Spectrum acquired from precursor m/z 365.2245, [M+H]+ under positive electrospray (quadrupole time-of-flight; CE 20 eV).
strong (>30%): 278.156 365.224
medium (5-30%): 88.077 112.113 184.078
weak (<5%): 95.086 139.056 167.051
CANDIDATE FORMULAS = C20H29FN2O3 (+2.8 ppm), C13H32N8S2 (-5.2 ppm), C13H26F2N8O2 (+7.0 ppm); 34 CHNOPSFCl formulas within 10 ppm
FORMULA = C20H29FN2O3
FRAGMENTS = 278.156 C16H21FNO2+, 184.078 C9H11FNO2+, 112.113 C7H14N+
SMILES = COc1ccc(F)cc1CC(=O)NC(C)C1(N2CCOCC2)CCCC1
NAME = 2-(5-fluoro-2-methoxyphenyl)-N-{1-[1-(morpholin-4-yl)cyclopentyl]ethyl}acetamide
